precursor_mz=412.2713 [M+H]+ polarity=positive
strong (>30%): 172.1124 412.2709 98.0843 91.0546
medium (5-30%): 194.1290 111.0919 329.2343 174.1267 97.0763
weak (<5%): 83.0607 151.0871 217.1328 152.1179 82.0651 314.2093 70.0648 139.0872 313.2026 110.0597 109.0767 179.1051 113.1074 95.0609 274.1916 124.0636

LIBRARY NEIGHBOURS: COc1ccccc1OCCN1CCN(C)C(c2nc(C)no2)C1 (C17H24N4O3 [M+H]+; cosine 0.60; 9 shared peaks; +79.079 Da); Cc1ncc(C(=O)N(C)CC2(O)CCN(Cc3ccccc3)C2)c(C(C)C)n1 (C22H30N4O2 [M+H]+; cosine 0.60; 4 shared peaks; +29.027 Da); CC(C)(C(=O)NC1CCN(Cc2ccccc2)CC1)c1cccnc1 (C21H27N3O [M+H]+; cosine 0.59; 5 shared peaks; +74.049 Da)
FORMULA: C23H33N5O2
PRECURSOR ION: C23H34N5O2+
DIAGNOSTIC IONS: 91.0546 = benzyl/tropylium
SMILES: Cc1cc(CN2CCN(CC(=O)NC3CCN(Cc4ccccc4)CC3)CC2)no1
INSTRUMENT: Bruker timsTOF Pro 2
COLLISION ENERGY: stepped 20/40/60 eV
CCS: 213.1
